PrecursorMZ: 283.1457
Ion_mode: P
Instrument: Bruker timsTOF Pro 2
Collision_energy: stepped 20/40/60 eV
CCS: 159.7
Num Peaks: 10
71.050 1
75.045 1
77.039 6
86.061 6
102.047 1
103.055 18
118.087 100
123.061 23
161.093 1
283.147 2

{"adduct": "[M+H]+", "neutral_mass": "282.1380", "precursor_ion": "C14H20FN2O3+", "fragments": "123.061 C8H8F+, 118.087 C5H12NO2+, 86.061 C4H8NO+", "formula": "C14H19FN2O3", "smiles": "O1CC(NC(=O)NC(C)c2ccc(F)cc2)C(OC)C1", "name": "1-[(1R)-1-(4-fluorophenyl)ethyl]-3-[(3RS,4RS)-4-methoxyoxolan-3-yl]urea"}
